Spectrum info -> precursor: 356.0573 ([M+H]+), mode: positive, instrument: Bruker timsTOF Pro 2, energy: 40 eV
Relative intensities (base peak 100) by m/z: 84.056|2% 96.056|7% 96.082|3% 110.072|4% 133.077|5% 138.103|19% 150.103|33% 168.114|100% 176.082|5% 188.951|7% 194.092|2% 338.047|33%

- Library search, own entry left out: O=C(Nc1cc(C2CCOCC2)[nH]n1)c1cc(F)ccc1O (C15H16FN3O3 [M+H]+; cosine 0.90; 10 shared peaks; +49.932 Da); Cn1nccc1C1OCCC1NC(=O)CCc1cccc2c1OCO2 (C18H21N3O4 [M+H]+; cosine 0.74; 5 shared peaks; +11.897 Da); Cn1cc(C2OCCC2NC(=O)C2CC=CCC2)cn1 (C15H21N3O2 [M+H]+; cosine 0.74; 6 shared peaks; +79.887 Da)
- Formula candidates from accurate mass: C13H13F4NO4S (-0.3 ppm), C12H18ClNO7S (+2.2 ppm), C15H15Cl2N3O3 (+2.8 ppm), C11H16ClF5NO2P (-7.6 ppm), C11H15F2N3O4S2 (+7.9 ppm); 129 CHNOPSFCl formulas within 10 ppm
- Neutral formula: C15H15Cl2N3O3
- Fragment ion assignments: 338.047 C15H14Cl2N3O2+, 168.114 C8H14N3O+, 150.103 C8H12N3+
- Annotation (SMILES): C1CC(c2cc(NC(=O)c3c(O)cc(Cl)cc3Cl)n[nH]2)CCO1
